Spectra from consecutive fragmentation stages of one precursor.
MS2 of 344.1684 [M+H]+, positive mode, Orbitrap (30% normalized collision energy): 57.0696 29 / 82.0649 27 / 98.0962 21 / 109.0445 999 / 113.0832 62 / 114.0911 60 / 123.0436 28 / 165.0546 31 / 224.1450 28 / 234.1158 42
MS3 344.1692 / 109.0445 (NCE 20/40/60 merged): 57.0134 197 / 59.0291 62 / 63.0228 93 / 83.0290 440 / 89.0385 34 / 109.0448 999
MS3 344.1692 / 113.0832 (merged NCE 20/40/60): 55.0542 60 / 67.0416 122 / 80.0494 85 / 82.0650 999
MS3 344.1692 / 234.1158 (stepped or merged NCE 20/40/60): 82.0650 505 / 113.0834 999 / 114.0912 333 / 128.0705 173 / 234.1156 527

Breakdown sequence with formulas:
C17H27FNO3S+, minus C10H21NO3S gives C7H6F+
C17H27FNO3S+, minus C11H16FO2S gives C6H11NO+
C17H27FNO3S+, minus C7H7F gives C10H20NO3S+
formula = C17H26FNO3S
smiles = CCCCS(=O)(=O)N1CCC(COCc2ccc(F)cc2)CC1
